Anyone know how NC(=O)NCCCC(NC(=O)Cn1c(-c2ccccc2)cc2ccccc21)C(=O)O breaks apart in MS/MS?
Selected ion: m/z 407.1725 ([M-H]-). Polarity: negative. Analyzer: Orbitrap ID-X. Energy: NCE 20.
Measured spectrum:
Mz 407.1706 Int 24 <C22H23N4O4->
Mz 390.1435 Int 7 <C22H20N3O4->
Mz 364.1649 Int 100 <C21H22N3O3->
Mz 174.0871 Int 45 <C6H12N3O3->
Mz 131.0816 Int 25 <C5H11N2O2->
